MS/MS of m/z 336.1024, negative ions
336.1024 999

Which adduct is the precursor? [M-H]-
Give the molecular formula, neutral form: C15H19N3O4S
Q: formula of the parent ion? C15H18N3O4S-
Instrument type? Orbitrap ID-X
Which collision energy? NCE 20%
